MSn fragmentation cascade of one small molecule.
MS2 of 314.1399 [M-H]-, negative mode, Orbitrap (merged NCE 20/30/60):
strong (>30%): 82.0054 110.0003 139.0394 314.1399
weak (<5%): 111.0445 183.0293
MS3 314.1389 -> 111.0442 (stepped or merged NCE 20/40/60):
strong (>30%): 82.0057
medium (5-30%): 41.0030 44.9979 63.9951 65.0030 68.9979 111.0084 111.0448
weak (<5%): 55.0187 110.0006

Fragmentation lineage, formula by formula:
C18H20NO4- -(C12H13NO2)-> C6H7O2-
Formula	C18H21NO4
Smiles	CCCCc1ccc(NC(=O)c2cc(=O)c(OCC)co2)cc1
Name	N-(4-butylphenyl)-5-ethoxy-4-oxo-4H-pyran-2-carboxamide
